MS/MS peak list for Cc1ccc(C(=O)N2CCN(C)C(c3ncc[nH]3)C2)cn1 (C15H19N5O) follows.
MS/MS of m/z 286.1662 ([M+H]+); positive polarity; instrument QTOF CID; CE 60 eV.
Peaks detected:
{92.050, 100} C6H6N+
{120.045, 30} C7H6NO+
{98.084, 17} C5H10N2+
{65.039, 9} C5H5+
{188.119, 9} C11H14N3+
{83.060, 6} C4H7N2+
{147.056, 6} C8H7N2O+
{69.045, 4} C3H5N2+
{97.077, 3} C5H9N2+
